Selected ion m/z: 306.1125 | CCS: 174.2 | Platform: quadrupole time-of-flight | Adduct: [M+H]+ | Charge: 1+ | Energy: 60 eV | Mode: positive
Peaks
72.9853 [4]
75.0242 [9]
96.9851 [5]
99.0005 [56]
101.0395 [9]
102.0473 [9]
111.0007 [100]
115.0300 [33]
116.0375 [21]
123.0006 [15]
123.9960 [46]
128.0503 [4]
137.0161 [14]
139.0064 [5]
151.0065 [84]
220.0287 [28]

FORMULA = C14H16ClN5O
SMILES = N1(C(=O)c2nn(-c3cccc(Cl)c3)nc2C)CCC(N)C1
